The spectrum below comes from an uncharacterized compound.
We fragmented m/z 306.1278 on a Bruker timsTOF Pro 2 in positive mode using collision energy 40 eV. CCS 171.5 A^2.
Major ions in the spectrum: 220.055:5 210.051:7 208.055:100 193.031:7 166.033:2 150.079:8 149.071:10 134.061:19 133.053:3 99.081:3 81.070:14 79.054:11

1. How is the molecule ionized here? [M+H]+
2. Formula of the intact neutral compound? C15H19N3O2S
3. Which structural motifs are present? methoxy, thioether, benzene ring
4. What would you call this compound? 5-(4-methoxyphenyl)-3-{[(oxan-2-yl)methyl]sulfanyl}-1H-1,2,4-triazole
5. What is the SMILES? COc1ccc(-c2nc(SCC3CCCCO3)n[nH]2)cc1
